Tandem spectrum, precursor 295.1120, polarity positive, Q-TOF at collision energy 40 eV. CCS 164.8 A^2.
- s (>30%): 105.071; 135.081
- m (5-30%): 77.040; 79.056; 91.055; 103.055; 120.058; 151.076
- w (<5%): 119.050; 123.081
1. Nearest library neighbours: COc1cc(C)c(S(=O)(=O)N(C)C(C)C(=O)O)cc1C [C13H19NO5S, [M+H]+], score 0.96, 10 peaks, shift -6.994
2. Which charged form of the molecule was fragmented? [M+H]+
3. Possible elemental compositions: C14H18N2O3S (+3.1 ppm), C13H23ClO3S (-3.1 ppm), C6H14F4N6O3 (-5.5 ppm); 38 CHNOPSFCl formulas within 10 ppm
4. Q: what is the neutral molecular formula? C14H18N2O3S
5. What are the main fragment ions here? 135.081 C9H11O+; 120.058 C8H8O+; 119.050 C8H7O+; 105.071 C8H9+; 103.055 C8H7+; 91.055 C7H7+; 77.040 C6H5+
6. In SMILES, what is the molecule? c1(C)cc(S(=O)(=O)n2nc(C)cc2C)c(C)cc1OC
